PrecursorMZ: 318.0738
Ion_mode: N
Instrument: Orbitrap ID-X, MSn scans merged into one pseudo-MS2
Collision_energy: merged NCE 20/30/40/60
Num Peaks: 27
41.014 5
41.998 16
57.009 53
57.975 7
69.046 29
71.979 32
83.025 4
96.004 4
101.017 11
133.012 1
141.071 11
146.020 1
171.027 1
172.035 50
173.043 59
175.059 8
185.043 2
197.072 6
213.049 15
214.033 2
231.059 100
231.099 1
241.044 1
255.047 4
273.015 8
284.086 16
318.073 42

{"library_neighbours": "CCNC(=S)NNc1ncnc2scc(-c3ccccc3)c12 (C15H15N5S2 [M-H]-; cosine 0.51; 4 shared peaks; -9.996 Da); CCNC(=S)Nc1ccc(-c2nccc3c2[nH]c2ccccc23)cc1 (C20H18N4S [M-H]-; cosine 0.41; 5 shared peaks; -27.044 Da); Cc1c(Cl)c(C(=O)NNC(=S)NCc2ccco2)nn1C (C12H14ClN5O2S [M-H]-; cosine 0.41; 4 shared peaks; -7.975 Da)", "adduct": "[M-H]-", "formula": "C15H17N3OS2", "fragments": "231.059 C12H11N2OS-, 213.049 C12H9N2S-, 173.043 C11H9S-, 172.035 C11H8S-, 101.017 C3H5N2S-, 71.979 CN2S-, 57.009 CHN2O-, 41.998 CNO-", "diagnostic_ions": "41.998 = cyanate", "name": "N-ethyl-2-[(5-methyl-4-phenyl-3-thienyl)carbonyl]hydrazinecarbothioamide", "smiles": "CCNC(=S)NNC(=O)c1csc(C)c1-c1ccccc1"}
